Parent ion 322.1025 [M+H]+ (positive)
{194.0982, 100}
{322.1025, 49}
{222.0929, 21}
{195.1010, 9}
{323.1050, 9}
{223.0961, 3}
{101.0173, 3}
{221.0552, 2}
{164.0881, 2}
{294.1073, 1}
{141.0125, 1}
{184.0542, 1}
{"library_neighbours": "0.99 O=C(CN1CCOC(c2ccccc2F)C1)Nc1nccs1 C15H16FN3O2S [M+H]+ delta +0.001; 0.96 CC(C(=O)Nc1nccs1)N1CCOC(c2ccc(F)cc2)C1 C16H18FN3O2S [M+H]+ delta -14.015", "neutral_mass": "321.0947", "formula": "C15H16FN3O2S", "smiles": "O=C(CN1CCOC(c2cccc(F)c2)C1)Nc1nccs1", "instrument": "Bruker timsTOF Pro 2", "collision_energy": "20 eV", "ccs": "176.0"}
